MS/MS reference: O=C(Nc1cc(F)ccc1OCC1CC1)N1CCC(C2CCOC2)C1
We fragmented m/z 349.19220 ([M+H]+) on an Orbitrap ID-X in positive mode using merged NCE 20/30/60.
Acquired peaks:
| peak_mz | Intensity | ion |
| :--- | :--- | :--- |
| 55.05408 | 74 | C4H7+ |
| 67.05392 | 21 | C5H7+ |
| 70.06483 | 28 | C4H8N+ |
| 79.05393 | 13 | C6H7+ |
| 95.08521 | 30 | C7H11+ |
| 98.05990 | 14 | C5H8NO+ |
| 140.10693 | 72 | C8H14NO+ |
| 142.12250 | 66 | C8H16NO+ |
| 168.10195 | 97 | C9H14NO2+ |
| 186.11245 | 85 |  |
| 295.14531 | 100 | C15H20FN2O3+ |
| 349.19089 | 22 | C19H26FN2O3+ |
